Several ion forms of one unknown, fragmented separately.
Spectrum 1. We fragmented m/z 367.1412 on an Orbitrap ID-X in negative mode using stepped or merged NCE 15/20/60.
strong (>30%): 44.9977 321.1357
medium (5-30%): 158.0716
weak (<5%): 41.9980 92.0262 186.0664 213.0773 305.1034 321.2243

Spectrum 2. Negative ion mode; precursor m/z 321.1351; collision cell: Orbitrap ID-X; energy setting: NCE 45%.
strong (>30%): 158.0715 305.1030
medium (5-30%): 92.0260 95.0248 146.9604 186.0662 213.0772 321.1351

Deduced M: 322.1430 from 367.1412 as [M+HCOO]-, 322.1424 from 321.1351 as [M-H]-.
Which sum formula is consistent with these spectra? C18H18N4O2. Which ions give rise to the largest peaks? from the [M+HCOO]- precursor, 321.1357 C18H17N4O2-; 158.0716 C9H8N3-. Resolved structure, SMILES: c1cc(OC)cc(C(=O)NCc2ccnc(-c3cnn(C)c3)c2)c1.
